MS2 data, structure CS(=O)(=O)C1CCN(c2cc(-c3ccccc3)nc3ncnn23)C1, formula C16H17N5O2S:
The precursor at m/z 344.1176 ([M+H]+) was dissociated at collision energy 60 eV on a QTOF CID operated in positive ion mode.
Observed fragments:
strong (>30%): 128.050 224.094 [C12H10N5+]
medium (5-30%): 169.065 170.071 171.067 [C9H7N4+] 180.081 182.073 264.124 [C15H14N5+]
weak (<5%): 195.067 [C11H7N4+] 210.082 [C8H12N5S+]
Ion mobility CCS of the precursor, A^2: 180.4
